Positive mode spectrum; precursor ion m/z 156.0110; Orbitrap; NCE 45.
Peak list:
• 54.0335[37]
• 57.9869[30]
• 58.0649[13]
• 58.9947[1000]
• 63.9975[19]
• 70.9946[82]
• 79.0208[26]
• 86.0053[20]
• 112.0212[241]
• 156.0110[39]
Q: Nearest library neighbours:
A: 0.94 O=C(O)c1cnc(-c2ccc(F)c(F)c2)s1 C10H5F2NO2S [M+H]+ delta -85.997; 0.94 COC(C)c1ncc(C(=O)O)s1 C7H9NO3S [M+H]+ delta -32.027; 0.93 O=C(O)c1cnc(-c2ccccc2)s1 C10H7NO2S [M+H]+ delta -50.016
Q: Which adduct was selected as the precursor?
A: [M+H-H2O]+
Q: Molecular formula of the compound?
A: C6H7NO3S
Q: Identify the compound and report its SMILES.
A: O=C(O)c1cnc(C(C)O)s1
